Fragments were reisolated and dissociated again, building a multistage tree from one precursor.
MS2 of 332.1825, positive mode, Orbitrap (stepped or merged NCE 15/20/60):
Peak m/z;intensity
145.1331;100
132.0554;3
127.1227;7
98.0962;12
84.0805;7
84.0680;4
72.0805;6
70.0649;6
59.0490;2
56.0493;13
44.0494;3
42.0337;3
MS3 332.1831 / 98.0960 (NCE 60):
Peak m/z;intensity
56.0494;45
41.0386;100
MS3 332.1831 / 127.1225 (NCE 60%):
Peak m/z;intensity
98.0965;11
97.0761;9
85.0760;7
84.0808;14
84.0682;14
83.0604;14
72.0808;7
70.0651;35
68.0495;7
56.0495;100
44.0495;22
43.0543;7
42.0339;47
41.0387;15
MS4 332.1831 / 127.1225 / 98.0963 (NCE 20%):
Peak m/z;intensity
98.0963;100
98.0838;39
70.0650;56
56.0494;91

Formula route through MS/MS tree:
C15H22N7O2+, minus C9H10N6O2 gives C6H12N+
C15H22N7O2+, minus C8H7N5O2 gives C7H15N2+, minus CH3N gives C6H12N+
adduct	[M+H]+
formula	C15H21N7O2
smiles	c1cc(-n2cnnn2)ccc1NC(=O)N1CCN(CC(C)O)CC1
